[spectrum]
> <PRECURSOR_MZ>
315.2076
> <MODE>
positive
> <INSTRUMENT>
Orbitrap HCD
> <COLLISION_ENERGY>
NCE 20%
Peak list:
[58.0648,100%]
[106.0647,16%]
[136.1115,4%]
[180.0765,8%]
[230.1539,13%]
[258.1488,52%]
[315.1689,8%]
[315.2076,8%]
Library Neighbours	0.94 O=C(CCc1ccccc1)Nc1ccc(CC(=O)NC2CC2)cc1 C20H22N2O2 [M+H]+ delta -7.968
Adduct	[M+H]+
Formula	C19H26N2O2
Groups	amide, benzene ring
Smiles	O=C(CCC1CCCC1)Nc1ccc(CC(=O)NC2CC2)cc1
